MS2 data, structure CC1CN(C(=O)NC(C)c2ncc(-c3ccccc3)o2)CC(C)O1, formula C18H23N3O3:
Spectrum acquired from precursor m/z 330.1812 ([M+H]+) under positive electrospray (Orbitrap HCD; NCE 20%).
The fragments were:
strong (>30%): 116.1069 [C6H14NO+] 172.0758 [C11H10NO+] 215.0816 [C12H11N2O2+]
weak (<5%): 330.1822 [C18H24N3O3+]
